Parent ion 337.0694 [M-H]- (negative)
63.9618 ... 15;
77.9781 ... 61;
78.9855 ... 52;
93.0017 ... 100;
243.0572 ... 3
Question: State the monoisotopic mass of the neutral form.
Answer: 338.0759
Question: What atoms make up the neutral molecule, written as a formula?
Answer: C15H18N2O3S2
Question: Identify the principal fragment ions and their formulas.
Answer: 93.0017 C2H5O2S-; 78.9855 CH3O2S-; 77.9781 CH2O2S-; 63.9618 O2S-
Question: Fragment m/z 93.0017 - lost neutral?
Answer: C13H12N2OS
Question: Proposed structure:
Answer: C(=O)(NC(C)CS(C)(=O)=O)c1cccc(-c2csc(C)n2)c1
Question: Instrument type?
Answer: Bruker timsTOF Pro 2
Question: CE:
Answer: 60 eV
Question: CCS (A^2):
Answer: 189.6
